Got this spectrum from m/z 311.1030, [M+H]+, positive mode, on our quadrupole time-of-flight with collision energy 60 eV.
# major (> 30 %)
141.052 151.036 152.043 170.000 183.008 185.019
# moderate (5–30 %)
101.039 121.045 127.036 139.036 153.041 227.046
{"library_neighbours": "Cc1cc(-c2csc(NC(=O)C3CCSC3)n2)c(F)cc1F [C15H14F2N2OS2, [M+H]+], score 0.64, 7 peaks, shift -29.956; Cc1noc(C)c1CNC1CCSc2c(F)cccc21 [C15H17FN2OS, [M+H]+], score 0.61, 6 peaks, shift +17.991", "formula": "C15H16F2N2OS", "precursor_ion": "C15H17F2N2OS+", "rdbe": "8", "smiles": "CCC(C)C(=O)Nc1nc(-c2ccc(F)c(F)c2)c(C)s1"}
